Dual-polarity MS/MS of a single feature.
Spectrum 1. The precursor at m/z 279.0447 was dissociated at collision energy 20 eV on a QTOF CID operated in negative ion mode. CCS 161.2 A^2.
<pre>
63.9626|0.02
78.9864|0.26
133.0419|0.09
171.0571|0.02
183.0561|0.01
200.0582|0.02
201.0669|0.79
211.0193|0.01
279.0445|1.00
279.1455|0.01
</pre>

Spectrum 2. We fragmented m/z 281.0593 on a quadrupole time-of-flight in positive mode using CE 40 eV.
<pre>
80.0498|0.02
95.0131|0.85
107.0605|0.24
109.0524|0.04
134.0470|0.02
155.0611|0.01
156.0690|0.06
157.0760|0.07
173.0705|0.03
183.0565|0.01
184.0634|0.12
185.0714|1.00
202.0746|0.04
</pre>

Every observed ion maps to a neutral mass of 280.0520 from 279.0447 as [M-H]-; 280.0520 from 281.0593 as [M+H]+.
Q: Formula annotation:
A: C12H12N2O4S
Q: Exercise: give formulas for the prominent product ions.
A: from the [M+H]+ precursor, 185.0714 C11H9N2O+, 184.0634 C11H8N2O+, 157.0760 C10H9N2+, 107.0605 C6H7N2+, 95.0131 C5H3O2+
Q: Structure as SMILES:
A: C(=O)(Nc1ccccc1NS(C)(=O)=O)c1ccco1
